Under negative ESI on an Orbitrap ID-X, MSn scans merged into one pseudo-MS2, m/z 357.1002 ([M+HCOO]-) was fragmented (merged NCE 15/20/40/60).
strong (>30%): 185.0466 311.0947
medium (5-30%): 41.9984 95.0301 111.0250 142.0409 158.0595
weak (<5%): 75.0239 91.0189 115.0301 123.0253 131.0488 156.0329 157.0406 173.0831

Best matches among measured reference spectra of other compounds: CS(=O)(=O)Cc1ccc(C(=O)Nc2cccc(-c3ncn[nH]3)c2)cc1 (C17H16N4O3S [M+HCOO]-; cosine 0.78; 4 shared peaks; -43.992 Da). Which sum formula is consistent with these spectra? C16H13FN4O2. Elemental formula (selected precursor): C17H14FN4O4-. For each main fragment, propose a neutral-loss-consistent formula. 311.0947 C16H12FN4O2-; 185.0466 C9H5N4O-; 142.0409 C8H4N3-; 111.0250 C6H4FO-; 95.0301 C6H4F-; 41.9984 CNO-. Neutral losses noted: CH2O2 (formic acid from the adduct) to 311.0947. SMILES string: [nH]1ncnc1-c1cccc(NC(=O)c2cc(F)ccc2OC)c1.
